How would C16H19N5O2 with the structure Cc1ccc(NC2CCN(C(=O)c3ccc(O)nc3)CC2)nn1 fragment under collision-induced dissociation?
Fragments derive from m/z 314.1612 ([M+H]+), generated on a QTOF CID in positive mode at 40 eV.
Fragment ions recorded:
82.0652; 2 / 84.0811; 15 / 94.0294; 7 / 110.0719; 29 / 122.0244; 100 / 176.1183; 4 / 193.1449; 7
CCS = 175.2
